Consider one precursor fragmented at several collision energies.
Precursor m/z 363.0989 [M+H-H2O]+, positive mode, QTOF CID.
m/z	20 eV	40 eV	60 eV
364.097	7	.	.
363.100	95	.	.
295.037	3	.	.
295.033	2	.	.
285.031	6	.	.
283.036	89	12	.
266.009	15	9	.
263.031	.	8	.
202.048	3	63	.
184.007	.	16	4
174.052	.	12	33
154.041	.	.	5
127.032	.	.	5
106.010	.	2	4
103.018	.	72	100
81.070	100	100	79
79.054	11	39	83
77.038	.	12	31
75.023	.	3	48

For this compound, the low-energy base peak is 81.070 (C6H9+) and the high-energy base peak is 103.018 (C7H3O+).
{"fragments": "283.036 C9H10F3N2O3S+; 202.048 C9H7F3NO+; 184.007 C7H6NO3S+; 174.052 C8H7F3N+; 103.018 C7H3O+; 81.070 C6H9+; 79.054 C6H7+; 77.038 C6H5+", "formula": "C15H19F3N2O4S", "smiles": "O=C(NCC(F)(F)F)c1ccc(S(=O)(=O)NC2CCC(O)CC2)cc1", "name": "4-[(4-hydroxycyclohexyl)sulfamoyl]-N-(2,2,2-trifluoroethyl)benzamide"}
